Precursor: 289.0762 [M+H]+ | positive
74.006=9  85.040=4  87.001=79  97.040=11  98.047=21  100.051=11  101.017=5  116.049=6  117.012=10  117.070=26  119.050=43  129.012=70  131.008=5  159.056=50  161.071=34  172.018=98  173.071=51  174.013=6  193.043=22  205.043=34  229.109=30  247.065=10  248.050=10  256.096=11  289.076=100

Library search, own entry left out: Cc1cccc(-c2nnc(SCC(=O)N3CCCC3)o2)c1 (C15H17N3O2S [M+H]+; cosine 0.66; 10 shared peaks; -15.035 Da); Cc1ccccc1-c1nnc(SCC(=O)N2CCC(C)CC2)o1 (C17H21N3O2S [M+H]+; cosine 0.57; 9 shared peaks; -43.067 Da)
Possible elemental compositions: C13H12N4O2S (+2.9 ppm), C11H14FN2O4P (+4.9 ppm), C7H15Cl2FN6O (+7.2 ppm), C12H16O6S (+7.5 ppm); 50 CHNOPSFCl formulas within 10 ppm
Which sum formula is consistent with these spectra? C13H12N4O2S
MS2 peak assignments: 159.056 C9H7N2O+; 129.012 C4H5N2OS+; 87.001 C2H3N2S+
Which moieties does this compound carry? thioether; benzene ring
Compound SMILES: Cc1nnc(CSc2nnc(-c3ccccc3C)o2)o1
Instrument: Bruker timsTOF Pro 2
CE: 20 eV
CCS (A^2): 165.8
